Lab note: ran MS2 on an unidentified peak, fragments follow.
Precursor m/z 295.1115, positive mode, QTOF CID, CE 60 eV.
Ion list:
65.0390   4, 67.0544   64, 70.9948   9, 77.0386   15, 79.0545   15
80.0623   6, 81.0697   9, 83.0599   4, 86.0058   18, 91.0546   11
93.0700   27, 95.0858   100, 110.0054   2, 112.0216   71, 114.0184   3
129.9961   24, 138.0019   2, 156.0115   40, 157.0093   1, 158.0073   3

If [M+H]+ is correct, the neutral compound is 295.1115 - 1.0073 = 294.1042 Da.
Elemental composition C14H18N2O3S (+1.4 ppm, RDBE 7), picked from 38 formulas within 10 ppm.
Main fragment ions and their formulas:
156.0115 C6H6NO2S+, loss of C8H13NO
129.9961 C4H4NO2S+, loss of C10H15NO
112.0216 C5H6NS+, loss of C9H13NO3
95.0858 C7H11+, loss of C7H8N2O3S
93.0700 C7H9+, loss of C7H10N2O3S
86.0058 C3H4NS+, loss of C11H15NO3
67.0544 C5H7+, loss of C9H12N2O3S
Parts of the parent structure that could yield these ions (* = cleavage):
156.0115 *C(C)c1ncc(C(=O)O)s1
129.9961 *c1ncc(C(=O)O)s1
112.0216 *c1cnc(C(*)C)s1
95.0858 *CC1=CCCCC1
Candidate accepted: CC(NC(=O)CC1=CCCCC1)c1ncc(C(=O)O)s1, C14H18N2O3S.
Stereochemistry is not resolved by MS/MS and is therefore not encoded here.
